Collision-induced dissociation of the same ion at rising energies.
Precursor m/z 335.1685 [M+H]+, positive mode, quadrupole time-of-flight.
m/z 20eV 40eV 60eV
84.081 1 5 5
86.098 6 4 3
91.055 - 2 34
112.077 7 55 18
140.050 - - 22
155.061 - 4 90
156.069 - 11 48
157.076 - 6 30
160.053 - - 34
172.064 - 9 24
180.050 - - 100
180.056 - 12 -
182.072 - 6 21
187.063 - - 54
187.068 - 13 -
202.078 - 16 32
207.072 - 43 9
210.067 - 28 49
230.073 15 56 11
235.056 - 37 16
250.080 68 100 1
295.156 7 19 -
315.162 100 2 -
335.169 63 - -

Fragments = 315.162 C17H20FN4O+, 295.156 C17H19N4O+, 250.080 C12H10F2N3O+, 230.073 C12H9FN3O+, 210.067 C12H8N3O+, 207.072 C11H9F2N2+, 180.056 C11H6N3+, 157.076 C10H9N2+
Formula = C17H20F2N4O
Smiles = Cc1ccccc1-n1ncc(NC(=O)N2CCCCC2)c1C(F)F
Name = N-[5-(difluoromethyl)-1-(2-methylphenyl)-1H-pyrazol-4-yl]piperidine-1-carboxamide
